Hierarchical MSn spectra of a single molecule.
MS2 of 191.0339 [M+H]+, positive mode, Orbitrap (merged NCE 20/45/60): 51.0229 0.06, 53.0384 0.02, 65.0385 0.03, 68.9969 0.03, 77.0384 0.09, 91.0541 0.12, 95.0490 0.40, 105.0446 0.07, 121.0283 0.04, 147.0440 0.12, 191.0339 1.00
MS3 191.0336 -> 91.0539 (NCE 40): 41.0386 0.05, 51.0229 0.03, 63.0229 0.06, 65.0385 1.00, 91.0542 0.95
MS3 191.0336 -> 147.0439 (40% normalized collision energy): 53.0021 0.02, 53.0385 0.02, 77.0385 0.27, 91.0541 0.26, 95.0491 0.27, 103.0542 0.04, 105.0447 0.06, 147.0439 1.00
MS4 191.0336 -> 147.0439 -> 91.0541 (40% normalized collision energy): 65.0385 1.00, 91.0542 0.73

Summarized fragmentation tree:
C10H7O4+ -(CO2)-> C9H7O2+ -(C2O2)-> C7H7+
{"formula": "C10H6O4", "class": "1-benzopyrans", "smiles": "c12ccccc1oc(C(=O)O)cc2=O", "name": "chromocarb"}
